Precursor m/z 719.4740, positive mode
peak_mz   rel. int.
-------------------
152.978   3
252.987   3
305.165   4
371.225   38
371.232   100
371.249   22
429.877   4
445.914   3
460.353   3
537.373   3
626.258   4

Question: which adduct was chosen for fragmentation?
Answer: [2M+Na]+
Question: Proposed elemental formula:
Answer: C20H32N2O3
Question: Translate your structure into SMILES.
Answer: COc1cc(C)ccc1OCCC(=O)NC1CCN(CC(C)C)CC1
Question: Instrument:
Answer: Bruker timsTOF Pro 2
Question: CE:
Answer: 60 eV
Question: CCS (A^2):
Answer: 285.1
